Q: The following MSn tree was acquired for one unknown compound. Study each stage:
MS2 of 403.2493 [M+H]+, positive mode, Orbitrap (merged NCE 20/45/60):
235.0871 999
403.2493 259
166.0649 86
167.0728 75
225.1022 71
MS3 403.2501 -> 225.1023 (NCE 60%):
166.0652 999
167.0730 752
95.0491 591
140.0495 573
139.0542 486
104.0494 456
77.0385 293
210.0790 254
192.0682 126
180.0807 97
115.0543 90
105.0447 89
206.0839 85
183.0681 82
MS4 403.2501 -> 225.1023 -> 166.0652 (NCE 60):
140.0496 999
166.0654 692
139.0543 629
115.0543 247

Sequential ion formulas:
C25H31N4O+ -(C11H18N2)-> C14H13N2O+ -(C2H5NO)-> C12H8N+
1. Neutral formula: C25H30N4O
2. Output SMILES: Cc1nc2cc(C(=O)N3CCCC(C4CCCNC4)C3)ccc2n1-c1ccccc1
